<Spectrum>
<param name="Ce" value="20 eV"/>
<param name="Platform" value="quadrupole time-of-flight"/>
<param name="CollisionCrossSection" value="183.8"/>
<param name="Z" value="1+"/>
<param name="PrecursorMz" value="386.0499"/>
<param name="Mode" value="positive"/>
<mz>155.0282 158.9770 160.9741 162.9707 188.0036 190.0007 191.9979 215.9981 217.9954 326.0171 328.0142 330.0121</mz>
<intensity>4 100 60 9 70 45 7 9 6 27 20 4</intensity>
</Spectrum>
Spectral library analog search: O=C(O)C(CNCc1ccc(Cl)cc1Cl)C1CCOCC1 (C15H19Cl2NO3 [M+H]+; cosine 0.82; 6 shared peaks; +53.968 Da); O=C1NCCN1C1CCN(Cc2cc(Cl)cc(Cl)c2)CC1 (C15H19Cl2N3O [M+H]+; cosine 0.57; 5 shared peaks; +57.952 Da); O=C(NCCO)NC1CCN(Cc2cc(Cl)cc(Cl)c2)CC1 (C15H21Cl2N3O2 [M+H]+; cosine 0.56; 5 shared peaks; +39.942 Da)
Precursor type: [M+H]+
What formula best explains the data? C16H17Cl2N3O2S
Elemental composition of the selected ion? C16H18Cl2N3O2S+
Write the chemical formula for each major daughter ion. 326.0171 C15H14Cl2NOS+; 188.0036 C8H8Cl2N+; 158.9770 C7H5Cl2+
Proposed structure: CN(Cc1ccc(Cl)c(Cl)c1)C(=O)CC(NC(N)=O)c1cccs1
